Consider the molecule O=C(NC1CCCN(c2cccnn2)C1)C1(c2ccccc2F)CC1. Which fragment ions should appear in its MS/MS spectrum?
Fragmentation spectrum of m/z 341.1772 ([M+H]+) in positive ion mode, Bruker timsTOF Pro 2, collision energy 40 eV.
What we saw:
Product m/z;INTENSITY;Annotation
108.056;97;
109.045;35;C7H6F+
115.055;126;
133.046;71;C9H6F+
134.072;69;
135.062;999;C9H8F+
162.103;420;
180.114;24;
246.129;34;C15H17FNO+
341.177;58;C19H22FN4O+
Collision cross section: 174.2
